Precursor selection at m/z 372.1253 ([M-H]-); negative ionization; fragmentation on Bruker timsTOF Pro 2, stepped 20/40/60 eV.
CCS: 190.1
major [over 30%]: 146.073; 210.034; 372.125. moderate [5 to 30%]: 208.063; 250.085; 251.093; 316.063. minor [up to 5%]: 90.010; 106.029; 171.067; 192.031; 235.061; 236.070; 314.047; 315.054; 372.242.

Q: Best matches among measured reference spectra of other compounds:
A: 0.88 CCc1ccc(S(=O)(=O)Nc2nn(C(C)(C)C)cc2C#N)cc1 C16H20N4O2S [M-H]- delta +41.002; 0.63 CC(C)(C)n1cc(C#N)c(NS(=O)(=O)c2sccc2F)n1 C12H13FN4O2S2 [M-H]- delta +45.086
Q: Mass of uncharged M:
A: 373.1321
Q: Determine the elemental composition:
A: C16H19N7O2S
Q: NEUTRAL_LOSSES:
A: C4H8 (butene) to 316.063
Q: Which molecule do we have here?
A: N-(1-tert-butyl-4-cyano-1H-pyrazol-3-yl)-1,3-dimethyl-1H-pyrazolo[3,4-b]pyridine-5-sulfonamide
Q: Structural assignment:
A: Cc1nn(C)c2ncc(S(=O)(=O)Nc3nn(C(C)(C)C)cc3C#N)cc12
